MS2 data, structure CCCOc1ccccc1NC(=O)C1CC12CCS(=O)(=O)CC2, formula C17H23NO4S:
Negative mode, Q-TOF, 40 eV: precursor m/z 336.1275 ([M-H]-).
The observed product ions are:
intense (30-100%) | 107.0377 [C6H5NO-], 121.0654 [C8H9O-]
moderate (5-30%) | 230.9876
Ion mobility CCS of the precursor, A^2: 198.5
